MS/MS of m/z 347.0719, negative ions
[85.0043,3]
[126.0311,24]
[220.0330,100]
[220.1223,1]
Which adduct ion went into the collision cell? [M-H]-
Which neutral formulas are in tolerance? C16H13F5O3 (+2.0 ppm), C14H10F2N6O3 (+2.7 ppm), C19H18F2S2 (-7.5 ppm), C13H24Cl2FO3P (-9.3 ppm); 111 CHNOPSFCl formulas within 10 ppm
Give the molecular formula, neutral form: C14H10F2N6O3
Assign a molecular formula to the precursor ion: C14H9F2N6O3-
Proposed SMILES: Cc1[nH]nc(C(=O)Nc2cc(-c3cccc(F)c3F)n[nH]2)c1[N+](=O)[O-]
Instrument: Bruker timsTOF Pro 2
Collision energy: 40 eV
Collision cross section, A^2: 176.8
